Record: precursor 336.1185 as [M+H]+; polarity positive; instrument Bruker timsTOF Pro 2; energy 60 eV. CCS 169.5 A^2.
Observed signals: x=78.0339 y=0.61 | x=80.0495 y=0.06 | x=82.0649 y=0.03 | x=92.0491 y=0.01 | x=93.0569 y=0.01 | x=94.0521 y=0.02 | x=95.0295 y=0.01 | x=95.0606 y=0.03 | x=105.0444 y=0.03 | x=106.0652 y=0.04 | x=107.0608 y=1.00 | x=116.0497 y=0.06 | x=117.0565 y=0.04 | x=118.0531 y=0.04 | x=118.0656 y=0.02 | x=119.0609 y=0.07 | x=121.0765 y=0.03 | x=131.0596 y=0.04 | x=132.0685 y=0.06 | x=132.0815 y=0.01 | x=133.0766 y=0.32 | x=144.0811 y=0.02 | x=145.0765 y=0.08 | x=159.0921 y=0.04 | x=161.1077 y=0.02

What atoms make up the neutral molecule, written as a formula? C16H18FN3O2S. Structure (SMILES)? c1cccc(S(=O)(=O)NC2CCN(c3ccccn3)CC2)c1F. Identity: 2-fluoro-N-[1-(pyridin-2-yl)piperidin-4-yl]benzene-1-sulfonamide.
